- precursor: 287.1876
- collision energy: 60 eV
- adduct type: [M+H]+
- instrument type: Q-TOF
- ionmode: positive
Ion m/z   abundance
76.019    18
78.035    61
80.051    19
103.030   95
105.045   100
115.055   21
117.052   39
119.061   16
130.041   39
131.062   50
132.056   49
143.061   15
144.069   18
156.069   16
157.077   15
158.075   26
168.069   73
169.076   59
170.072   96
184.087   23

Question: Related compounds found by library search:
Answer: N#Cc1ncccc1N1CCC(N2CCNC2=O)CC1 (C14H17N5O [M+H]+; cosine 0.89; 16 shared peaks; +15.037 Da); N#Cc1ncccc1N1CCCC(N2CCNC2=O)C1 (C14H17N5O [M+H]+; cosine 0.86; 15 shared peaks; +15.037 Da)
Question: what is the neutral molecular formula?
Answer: C16H22N4O
Question: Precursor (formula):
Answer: C16H23N4O+
Question: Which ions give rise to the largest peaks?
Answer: 170.072 C10H8N3+; 169.076 C11H9N2+; 168.069 C11H8N2+; 132.056 C7H6N3+; 131.062 C8H7N2+; 105.045 C6H5N2+; 103.030 C6H3N2+; 78.035 C5H4N+
Question: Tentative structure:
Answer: CC1CN(C2CCN(c3cccnc3C#N)CC2)CCO1
